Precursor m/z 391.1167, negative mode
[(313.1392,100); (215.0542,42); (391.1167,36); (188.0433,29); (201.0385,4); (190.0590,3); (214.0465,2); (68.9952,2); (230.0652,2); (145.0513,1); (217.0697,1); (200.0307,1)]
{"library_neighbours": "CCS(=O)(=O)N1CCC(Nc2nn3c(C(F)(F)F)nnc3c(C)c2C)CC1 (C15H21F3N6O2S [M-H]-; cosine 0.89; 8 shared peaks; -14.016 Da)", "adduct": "[M-H]-", "formula": "C14H19F3N6O2S", "precursor_ion": "C14H18F3N6O2S-", "smiles": "Cc1c(NCC2CCCN2S(C)(=O)=O)nn2c(C(F)(F)F)nnc2c1C", "instrument": "Orbitrap ID-X", "collision_energy": "stepped or merged NCE 20/30/60"}
